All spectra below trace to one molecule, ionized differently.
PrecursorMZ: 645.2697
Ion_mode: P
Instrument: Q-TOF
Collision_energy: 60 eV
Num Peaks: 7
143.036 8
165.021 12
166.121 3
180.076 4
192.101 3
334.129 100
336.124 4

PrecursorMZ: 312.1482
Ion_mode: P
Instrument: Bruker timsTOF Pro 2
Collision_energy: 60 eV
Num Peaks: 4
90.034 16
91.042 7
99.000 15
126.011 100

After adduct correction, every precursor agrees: 311.1402 from 645.2697 as [2M+Na]+; 311.1409 from 312.1482 as [M+H]+.
1. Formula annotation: C15H22ClN3O2
2. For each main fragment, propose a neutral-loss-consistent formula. from the [2M+Na]+ precursor, 334.129 C15H22ClN3NaO2+, 143.036 C6H8ClN2+
3. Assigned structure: c1cc(Cl)cnc1CNC(=O)NCCCC1CCCCO1
